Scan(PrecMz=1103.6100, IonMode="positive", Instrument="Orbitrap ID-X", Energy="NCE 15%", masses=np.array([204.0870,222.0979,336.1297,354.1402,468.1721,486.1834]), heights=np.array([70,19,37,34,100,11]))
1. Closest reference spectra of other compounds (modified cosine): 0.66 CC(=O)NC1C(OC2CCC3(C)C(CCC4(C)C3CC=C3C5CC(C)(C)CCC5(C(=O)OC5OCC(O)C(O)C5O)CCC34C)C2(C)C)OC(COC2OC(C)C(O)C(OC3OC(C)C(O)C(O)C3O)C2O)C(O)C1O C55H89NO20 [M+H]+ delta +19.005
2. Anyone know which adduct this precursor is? [M+NH4]+
3. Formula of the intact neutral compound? C54H87NO21
4. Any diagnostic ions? 204.0870 = HexNAc oxonium
5. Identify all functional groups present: ester; amide; alcohol; glycoside
6. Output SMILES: CC(=O)NC1C(OC2CCC3(C)C(CCC4(C)C3CC=C3C5CC(C)(C)CCC5(C(=O)OC5OC(CO)C(O)C(O)C5O)CCC34C)C2(C)C)OC(COC2OCC(O)C(O)C2OC2OCC(O)C(O)C2O)C(O)C1O
